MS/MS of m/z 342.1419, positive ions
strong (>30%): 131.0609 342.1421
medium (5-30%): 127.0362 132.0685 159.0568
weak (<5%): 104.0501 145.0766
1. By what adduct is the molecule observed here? [M+H]+
2. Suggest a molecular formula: C19H17F2N3O
3. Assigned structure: O=C(Cc1c[nH]c2ncccc12)N(Cc1c(F)cccc1F)C1CC1
4. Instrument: Bruker timsTOF Pro 2
5. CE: 20/40/60 eV combined
6. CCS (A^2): 181.6
